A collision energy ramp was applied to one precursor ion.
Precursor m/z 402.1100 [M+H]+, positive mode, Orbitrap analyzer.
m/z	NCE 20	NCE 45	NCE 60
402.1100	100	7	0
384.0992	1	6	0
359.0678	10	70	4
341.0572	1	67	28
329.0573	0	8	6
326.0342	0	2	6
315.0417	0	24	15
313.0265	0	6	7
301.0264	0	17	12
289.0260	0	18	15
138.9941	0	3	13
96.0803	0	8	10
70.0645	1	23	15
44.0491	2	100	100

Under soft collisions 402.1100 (C21H21ClNO5+) leads; under hard collisions 44.0491 (C2H6N+) leads.
1. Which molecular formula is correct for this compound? C21H20ClNO5
2. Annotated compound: riviciclib
3. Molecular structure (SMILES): CN1CCC(c2c(O)cc(O)c3c(=O)cc(-c4ccccc4Cl)oc23)C1CO
